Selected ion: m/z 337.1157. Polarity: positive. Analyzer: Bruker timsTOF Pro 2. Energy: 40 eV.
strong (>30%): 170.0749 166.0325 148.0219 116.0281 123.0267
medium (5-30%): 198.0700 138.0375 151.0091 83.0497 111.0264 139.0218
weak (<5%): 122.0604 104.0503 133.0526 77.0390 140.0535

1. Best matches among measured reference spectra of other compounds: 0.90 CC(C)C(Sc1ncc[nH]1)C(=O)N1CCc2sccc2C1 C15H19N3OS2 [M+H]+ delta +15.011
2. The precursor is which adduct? [M+H]+
3. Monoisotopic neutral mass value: 336.1079
4. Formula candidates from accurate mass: C16H26Cl2OS (+0.8 ppm), C15H20N4OS2 (+1.7 ppm), C14H24O5S2 (+5.7 ppm), C9H14F2N8O4 (-6.5 ppm); 79 CHNOPSFCl formulas within 10 ppm
5. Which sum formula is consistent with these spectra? C15H20N4OS2
6. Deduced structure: CC(C)C(Sc1nncn1C)C(=O)N1CCc2sccc2C1
7. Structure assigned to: 3-methyl-2-[(4-methyl-4H-1,2,4-triazol-3-yl)sulfanyl]-1-{4H,5H,6H,7H-thieno[3,2-c]pyridin-5-yl}butan-1-one
